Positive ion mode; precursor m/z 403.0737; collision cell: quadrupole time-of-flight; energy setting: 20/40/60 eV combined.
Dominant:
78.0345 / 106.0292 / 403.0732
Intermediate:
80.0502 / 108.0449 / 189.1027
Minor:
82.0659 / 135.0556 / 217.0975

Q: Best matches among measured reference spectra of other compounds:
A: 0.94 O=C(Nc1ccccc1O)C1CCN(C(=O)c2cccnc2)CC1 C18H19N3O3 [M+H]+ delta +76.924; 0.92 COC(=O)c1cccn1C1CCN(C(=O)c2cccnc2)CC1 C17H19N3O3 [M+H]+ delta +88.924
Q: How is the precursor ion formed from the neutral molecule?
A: [M+H]+
Q: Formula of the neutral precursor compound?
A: C19H16Cl2N4O2
Q: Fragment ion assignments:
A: 189.1027 C11H13N2O+, 106.0292 C6H4NO+, 78.0345 C5H4N+
Q: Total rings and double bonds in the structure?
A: 13
Q: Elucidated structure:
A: O=C(c1cccnc1)N1CCC(c2nc(-c3c(Cl)cccc3Cl)no2)CC1
